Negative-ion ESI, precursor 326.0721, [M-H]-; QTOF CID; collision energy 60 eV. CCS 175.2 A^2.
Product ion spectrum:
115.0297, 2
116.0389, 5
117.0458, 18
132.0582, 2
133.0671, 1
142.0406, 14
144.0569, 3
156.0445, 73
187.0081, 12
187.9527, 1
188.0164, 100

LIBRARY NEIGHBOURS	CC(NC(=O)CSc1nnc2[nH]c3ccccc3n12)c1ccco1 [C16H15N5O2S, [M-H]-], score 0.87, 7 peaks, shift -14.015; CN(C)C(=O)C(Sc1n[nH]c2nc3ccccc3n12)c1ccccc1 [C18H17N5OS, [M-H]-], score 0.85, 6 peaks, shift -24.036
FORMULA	C15H13N5O2S
RDBE	12
GROUPS	amide, thioether, benzene ring, furan, imidazole
SMILES	O=C(CSc1nnc2[nH]c3ccccc3n12)NCc1ccco1
